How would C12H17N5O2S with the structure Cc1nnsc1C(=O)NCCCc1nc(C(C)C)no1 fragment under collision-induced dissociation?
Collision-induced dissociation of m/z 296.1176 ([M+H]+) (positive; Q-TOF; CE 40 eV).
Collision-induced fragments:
peak 68.048 5 C4H6N+; peak 69.033 47 C4H5O+; peak 70.995 19; peak 83.060 11 C4H7N2+; peak 84.045 12 C4H6NO+; peak 86.059 6 C4H8NO+; peak 98.990 100; peak 111.056 5 C5H7N2O+; peak 112.038 17; peak 112.042 8; peak 141.035 5; peak 154.066 5
Collision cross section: 168.5
